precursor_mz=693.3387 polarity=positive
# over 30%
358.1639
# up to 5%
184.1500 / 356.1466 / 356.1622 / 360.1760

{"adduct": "[2M+Na]+", "neutral_mass": "335.1746", "formula": "C19H21N5O", "groups": "amide; benzene ring; piperidine; pyrazole", "smiles": "Cc1ccnn1-c1ccc(C(=O)N2CCCC(n3cccn3)C2)cc1", "instrument": "Bruker timsTOF Pro 2", "collision_energy": "60 eV", "ccs": "266.8"}
